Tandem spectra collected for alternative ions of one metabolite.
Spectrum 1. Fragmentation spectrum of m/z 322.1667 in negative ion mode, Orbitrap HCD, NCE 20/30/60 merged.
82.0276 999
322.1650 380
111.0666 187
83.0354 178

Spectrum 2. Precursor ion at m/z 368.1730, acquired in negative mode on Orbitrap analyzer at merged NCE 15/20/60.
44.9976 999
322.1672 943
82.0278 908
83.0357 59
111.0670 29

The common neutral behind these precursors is 323.1740 from 322.1667 as [M-H]-, 323.1748 from 368.1730 as [M+HCOO]-.
1. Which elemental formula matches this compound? C18H21N5O
2. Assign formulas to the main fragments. from the [M+HCOO]- precursor, 322.1672 C18H20N5O-; 83.0357 C2H3N4-; 82.0278 C2H2N4-
3. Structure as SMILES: CCOc1ccc(CNc2ccc(CNc3ncn[nH]3)cc2)cc1
4. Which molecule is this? N-{4-[(4-ethoxybenzyl)amino]benzyl}-1H-1,2,4-triazol-5-amine
